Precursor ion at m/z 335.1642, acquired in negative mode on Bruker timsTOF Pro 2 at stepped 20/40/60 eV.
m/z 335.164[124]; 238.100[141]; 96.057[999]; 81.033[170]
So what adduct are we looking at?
[M-H]-
Which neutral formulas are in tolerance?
C15H21FN6O2 (+1.4 ppm), C20H26F2S (-2.5 ppm), C10H22ClFN10 (+4.0 ppm), C17H30ClFOS (+7.4 ppm); 39 CHNOPSFCl formulas within 10 ppm
Which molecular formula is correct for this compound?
C15H21FN6O2
What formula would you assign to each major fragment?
238.100 C11H13FN3O2-; 96.057 C4H6N3-; 81.033 C5H5O-
Detected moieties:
tertiary amine; urea; pyrrolidine; pyrazole
Q: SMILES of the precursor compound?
Cc1cc(CN2CC(F)CC2CNC(=O)Nc2ccnn2C)on1
